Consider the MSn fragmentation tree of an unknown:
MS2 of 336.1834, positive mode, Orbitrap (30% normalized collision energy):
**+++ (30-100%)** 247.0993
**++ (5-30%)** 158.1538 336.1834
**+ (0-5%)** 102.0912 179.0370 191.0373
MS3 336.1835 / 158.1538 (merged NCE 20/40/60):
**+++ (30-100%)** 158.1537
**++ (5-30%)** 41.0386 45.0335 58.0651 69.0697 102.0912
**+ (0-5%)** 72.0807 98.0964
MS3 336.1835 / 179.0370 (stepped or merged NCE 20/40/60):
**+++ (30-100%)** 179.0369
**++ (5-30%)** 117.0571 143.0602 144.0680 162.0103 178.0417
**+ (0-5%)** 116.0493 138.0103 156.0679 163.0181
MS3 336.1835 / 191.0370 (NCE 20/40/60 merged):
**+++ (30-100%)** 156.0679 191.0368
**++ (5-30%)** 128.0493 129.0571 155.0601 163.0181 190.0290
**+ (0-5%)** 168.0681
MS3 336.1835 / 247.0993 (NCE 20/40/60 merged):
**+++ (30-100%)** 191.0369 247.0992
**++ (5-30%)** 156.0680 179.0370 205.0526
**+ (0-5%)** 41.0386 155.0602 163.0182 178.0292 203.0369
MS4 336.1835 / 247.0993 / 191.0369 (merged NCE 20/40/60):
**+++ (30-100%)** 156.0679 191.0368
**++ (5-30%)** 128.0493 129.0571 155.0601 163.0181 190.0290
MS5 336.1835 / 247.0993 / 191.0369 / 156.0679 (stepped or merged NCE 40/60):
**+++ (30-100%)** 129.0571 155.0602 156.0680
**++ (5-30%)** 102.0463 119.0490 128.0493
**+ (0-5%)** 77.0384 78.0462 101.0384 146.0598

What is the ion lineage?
C18H27ClN3O+, minus C9H7ClN2 gives C9H20NO+
C18H27ClN3O+, minus C9H19NO gives C9H8ClN2+
C18H27ClN3O+, minus C8H19NO gives C10H8ClN2+
C18H27ClN3O+, minus C4H11NO gives C14H16ClN2+, minus C4H8 gives C10H8ClN2+, minus Cl gives C10H8N2+
adduct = [M+H]+
formula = C18H26ClN3O
class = Quinolines and derivatives / Aminoquinolines and derivatives
smiles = CCN(CCO)CCCC(C)Nc1ccnc2cc(Cl)ccc12
name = Hydroxychloroquine
